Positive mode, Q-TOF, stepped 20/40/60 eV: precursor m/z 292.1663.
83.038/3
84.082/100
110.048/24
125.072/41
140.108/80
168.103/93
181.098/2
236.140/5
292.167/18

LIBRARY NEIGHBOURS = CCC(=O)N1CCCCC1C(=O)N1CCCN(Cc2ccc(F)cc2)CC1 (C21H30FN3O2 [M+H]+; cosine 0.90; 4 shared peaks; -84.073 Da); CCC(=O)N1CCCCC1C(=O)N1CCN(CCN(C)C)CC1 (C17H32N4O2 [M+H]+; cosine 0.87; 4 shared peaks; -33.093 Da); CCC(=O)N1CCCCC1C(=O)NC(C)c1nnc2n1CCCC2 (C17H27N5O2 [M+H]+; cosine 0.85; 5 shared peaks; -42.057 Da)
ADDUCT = [M+H]+
CANDIDATE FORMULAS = C15H21N3O3 (+2.5 ppm), C14H26ClNO3 (-3.8 ppm), C15H21F4N (-6.8 ppm), C10H21F4N3O2 (+7.0 ppm), C15H24ClF2N (+8.6 ppm); 15 CHNOPSFCl formulas within 10 ppm
FORMULA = C15H21N3O3
SMILES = CCC(=O)N1CCCCC1C(=O)Nc1cnccc1OC
